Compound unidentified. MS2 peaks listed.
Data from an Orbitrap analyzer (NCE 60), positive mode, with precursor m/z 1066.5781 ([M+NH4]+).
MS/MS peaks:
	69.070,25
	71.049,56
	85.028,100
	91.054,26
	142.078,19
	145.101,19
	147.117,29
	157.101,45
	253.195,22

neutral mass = 1048.5454
precursor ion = C51H88NO22+
diagnostic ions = 69.070 = prenyl cation
formula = C51H84O22
groups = alcohol; glycoside; steroid-type tetracycle
smiles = CC(CCC1(O)OC2CC3C4CC=C5CC(OC6OC(CO)C(OC7OC(C)C(O)C(O)C7O)C(O)C6OC6OC(C)C(O)C(O)C6O)CCC5(C)C4CCC3(C)C2C1C)COC1OC(CO)C(O)C(O)C1O
